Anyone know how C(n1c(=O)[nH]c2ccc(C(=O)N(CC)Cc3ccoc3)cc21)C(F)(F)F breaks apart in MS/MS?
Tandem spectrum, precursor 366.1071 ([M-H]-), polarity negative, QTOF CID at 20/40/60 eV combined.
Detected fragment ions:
> 346.1012   100
> 298.1000   64
> 366.1067   47
> 127.0298   20
> 268.1088   10
> 194.0294   5
> 146.0280   5
> 326.0941   4
> 116.0376   3
